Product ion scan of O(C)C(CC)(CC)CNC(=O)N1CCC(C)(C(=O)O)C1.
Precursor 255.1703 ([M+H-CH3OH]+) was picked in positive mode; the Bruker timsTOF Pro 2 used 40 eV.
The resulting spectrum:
# over 30%
84.082 [C5H10N+]
# 5 to 30%
82.065 [C5H8N+], 83.050 [C5H7O+], 100.113 [C6H14N+], 110.061 [C6H8NO+], 128.071 [C6H10NO2+]
# up to 5%
68.050 [C4H6N+], 95.048 [C6H7O+], 112.076 [C6H10NO+], 112.086, 130.087 [C6H12NO2+]
